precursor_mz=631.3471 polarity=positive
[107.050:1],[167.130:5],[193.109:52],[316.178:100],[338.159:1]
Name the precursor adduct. [2M+H]+
Molecular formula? C16H21N5O2
Fragment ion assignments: 316.178 C16H22N5O2+; 193.109 C9H13N4O+; 167.130 C8H15N4+
Structure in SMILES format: Cn1cnnc1C1CCN(C(=O)NCc2cccc(O)c2)CC1
Which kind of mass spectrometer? Bruker timsTOF Pro 2
Which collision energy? stepped 20/40/60 eV
CCS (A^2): 232.5
